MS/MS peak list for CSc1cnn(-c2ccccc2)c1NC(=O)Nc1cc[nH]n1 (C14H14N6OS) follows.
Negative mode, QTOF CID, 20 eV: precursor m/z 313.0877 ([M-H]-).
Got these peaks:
m/z (Th)              relative abundance    Ion
=================================================================
313.0882              0.09                  C14H13N6OS-
204.0606              0.38                  C10H10N3S-
189.0368              0.48
108.0207              1.00                  C4H2N3O-
82.0419               0.11                  C3H4N3-
Collision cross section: 172.0
